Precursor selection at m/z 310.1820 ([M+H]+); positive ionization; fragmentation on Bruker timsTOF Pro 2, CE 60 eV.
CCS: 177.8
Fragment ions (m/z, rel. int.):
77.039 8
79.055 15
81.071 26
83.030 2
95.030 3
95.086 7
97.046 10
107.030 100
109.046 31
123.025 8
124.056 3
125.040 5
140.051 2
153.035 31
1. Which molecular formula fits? C17H24FNO3
2. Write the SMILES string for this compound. O=C(NC(CCO)C1CCCCC1)c1ccc(CO)c(F)c1
